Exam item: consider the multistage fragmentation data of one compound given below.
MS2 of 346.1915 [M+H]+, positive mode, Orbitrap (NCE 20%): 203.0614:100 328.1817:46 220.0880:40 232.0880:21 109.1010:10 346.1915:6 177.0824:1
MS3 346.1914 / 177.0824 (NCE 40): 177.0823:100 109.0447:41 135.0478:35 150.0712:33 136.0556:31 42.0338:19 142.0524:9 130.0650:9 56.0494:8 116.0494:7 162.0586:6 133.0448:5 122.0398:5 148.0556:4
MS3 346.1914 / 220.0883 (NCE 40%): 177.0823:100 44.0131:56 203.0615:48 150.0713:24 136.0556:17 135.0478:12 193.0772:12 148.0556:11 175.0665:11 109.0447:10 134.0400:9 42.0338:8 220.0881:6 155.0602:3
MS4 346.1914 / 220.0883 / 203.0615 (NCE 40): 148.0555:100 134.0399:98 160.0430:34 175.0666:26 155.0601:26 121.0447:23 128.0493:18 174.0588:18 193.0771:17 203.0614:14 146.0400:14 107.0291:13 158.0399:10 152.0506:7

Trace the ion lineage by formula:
C19H25FN3O2+, minus C9H15NO2 gives C10H10FN2+
C19H25FN3O2+, minus C8H14O gives C11H11FN3O+, minus H3N gives C11H8FN2O+
{"formula": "C19H24FN3O2", "smiles": "Cn1cc(-c2ccc(F)c(C(=O)NCC3(C)CCCCC3O)c2)cn1"}
